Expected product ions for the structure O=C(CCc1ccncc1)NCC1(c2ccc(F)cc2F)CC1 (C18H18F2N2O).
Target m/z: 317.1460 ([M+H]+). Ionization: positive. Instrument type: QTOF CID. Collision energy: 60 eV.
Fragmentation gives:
77.040/7
78.035/5
79.055/4
80.050/2
93.058/6
106.066/100
119.030/6
127.036/18 [C7H5F2+]
139.036/6 [C8H5F2+]
